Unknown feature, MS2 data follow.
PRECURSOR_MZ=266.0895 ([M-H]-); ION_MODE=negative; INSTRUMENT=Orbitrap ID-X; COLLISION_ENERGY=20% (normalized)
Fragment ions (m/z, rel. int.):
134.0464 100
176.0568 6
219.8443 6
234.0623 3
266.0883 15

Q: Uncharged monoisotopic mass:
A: 267.0968
Q: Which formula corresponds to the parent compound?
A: C10H13N5O4
Q: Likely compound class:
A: Nucleosides, nucleotides, and analogues / Purine nucleosides
Q: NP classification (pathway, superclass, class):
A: Carbohydrates; Nucleosides
Q: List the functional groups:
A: alcohol; imidazole; pyrimidine
Q: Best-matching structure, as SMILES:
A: Nc1ncnc2c1ncn2C1OC(CO)C(O)C1O
